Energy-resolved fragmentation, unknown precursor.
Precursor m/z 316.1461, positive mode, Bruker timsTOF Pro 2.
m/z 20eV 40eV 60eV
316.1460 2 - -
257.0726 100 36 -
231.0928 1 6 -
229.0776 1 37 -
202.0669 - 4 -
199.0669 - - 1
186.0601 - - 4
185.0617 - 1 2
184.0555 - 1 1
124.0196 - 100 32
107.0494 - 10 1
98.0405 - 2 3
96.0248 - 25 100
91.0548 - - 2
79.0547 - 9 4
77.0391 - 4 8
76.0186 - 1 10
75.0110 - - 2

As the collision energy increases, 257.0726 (C14H10FN2O2+) gives way to 96.0248 (C5H3FN+) as the dominant ion.
adduct: [M+H]+
formula: C17H18FN3O2
smiles: Cc1ccc(NC(=O)c2cncc(F)c2)cc1C(=O)NC(C)C
